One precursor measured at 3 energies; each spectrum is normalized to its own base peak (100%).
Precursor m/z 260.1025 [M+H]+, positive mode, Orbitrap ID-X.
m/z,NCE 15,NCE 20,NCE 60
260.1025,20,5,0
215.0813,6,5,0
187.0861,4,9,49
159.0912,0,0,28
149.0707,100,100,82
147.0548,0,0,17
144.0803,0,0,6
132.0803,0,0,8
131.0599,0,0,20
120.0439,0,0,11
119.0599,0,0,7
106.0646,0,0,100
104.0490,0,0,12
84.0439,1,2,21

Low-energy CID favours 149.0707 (C8H9N2O+), whereas high-energy CID favours 106.0646 (C7H8N+).
FRAGMENTS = 187.0861 C11H11N2O+, 159.0912 C10H11N2+, 149.0707 C8H9N2O+, 147.0548 C8H7N2O+, 131.0599 C8H7N2+, 120.0439 C7H6NO+, 106.0646 C7H8N+, 104.0490 C7H6N+
FORMULA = C13H13N3O3
SMILES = Nc1cccc2c1CN(C1CCC(=O)NC1=O)C2=O
NAME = Lenalidomide
